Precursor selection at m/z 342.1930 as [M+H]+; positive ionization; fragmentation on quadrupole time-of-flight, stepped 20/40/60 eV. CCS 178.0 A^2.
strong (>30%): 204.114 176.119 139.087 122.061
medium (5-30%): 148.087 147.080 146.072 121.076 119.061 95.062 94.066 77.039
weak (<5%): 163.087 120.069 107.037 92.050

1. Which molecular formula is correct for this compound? C18H23N5O2
2. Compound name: (4R,5R)-1-cyclopropyl-4-{[(6-methoxypyridin-2-yl)methyl]amino}-5-(1-methyl-1H-pyrazol-5-yl)pyrrolidin-2-one
3. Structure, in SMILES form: COc1cccc(CNC2CC(=O)N(C3CC3)C2c2ccnn2C)n1
